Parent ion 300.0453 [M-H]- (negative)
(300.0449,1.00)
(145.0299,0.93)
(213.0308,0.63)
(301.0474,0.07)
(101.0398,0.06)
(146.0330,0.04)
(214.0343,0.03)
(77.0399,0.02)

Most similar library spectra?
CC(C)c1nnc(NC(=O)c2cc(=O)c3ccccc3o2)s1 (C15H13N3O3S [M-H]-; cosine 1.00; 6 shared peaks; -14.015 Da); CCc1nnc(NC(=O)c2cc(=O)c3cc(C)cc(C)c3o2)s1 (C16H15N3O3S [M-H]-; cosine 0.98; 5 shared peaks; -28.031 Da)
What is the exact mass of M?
301.0521
Formulas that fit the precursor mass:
C9H14F3N3OS2 (-1.5 ppm), C14H11N3O3S (+1.5 ppm), C11H15ClF3NOS (+3.6 ppm), C7H14ClFN5O3P (+6.3 ppm), C11H15N3O3S2 (-9.7 ppm); 53 CHNOPSFCl formulas within 10 ppm
Suggest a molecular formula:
C14H11N3O3S
Assign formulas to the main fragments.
145.0299 C9H5O2-, 101.0398 C8H5-
Give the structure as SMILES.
CCc1nnc(NC(=O)c2cc(=O)c3ccccc3o2)s1
Compound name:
N-(5-ethyl-1,3,4-thiadiazol-2-yl)-4-oxo-4H-chromene-2-carboxamide
Instrument:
Bruker timsTOF Pro 2
CE:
20/40/60 eV combined
Collision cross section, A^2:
171.1
